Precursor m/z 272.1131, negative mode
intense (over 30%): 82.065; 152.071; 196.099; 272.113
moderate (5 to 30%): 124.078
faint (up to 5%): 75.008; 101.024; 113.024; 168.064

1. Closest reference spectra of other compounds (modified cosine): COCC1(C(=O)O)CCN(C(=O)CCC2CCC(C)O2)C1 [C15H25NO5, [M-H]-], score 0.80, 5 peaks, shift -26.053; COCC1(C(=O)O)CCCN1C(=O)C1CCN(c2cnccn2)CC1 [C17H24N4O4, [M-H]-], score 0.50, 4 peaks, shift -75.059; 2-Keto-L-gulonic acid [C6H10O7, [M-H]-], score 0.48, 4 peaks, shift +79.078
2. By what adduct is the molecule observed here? [M-H]-
3. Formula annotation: C12H19NO6
4. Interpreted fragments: 196.099 C10H14NO3-, 152.071 C8H10NO2-, 124.078 C7H10NO-, 113.024 C5H5O3-, 82.065 C5H8N-
5. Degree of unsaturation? 4
6. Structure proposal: COCC1(C(=O)O)CCCN1C(=O)C1COCCO1
7. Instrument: Bruker timsTOF Pro 2
8. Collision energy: 20 eV
9. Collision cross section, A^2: 160.6
